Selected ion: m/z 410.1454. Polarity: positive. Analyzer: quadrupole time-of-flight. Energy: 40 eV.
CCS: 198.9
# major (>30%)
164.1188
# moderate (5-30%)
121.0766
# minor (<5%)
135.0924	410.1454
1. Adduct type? [M+H]+
2. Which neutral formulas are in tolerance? C10H25F2N7O4S2 (+0.9 ppm), C21H20FN5OS (+2.1 ppm), C13H24FN7O3S2 (+3.7 ppm), C15H27N3O6S2 (+9.8 ppm); 156 CHNOPSFCl formulas within 10 ppm
3. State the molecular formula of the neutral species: C21H20FN5OS
4. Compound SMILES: O=c1[nH]c(CN2CCCC(c3ccn[nH]3)C2)nc2cc(-c3ccc(F)cc3)sc12
